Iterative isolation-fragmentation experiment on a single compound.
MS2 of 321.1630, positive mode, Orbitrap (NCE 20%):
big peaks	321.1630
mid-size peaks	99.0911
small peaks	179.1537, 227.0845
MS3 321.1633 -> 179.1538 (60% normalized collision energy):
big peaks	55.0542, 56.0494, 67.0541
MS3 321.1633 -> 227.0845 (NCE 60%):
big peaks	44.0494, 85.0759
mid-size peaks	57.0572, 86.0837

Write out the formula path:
C17H25N2O2S+ -(C6H6O2S)-> C11H19N2+
C17H25N2O2S+ -(C7H10)-> C10H15N2O2S+
{"adduct": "[M+H]+", "formula": "C17H24N2O2S", "smiles": "O=S(=O)(c1ccccc1)N1CCN(CC2CC=CCC2)CC1", "name": "1-(cyclohex-3-en-1-ylmethyl)-4-(phenylsulfonyl)piperazine"}
